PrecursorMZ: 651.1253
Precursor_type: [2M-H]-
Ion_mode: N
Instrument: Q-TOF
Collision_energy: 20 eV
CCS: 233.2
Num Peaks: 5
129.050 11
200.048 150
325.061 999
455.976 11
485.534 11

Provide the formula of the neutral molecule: C10H13F3N4O3S. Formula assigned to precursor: C20H25F6N8O6S2-. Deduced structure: S(=O)(=O)(c1ccc(NC(=O)NCC(F)(F)F)nc1)N(C)C.
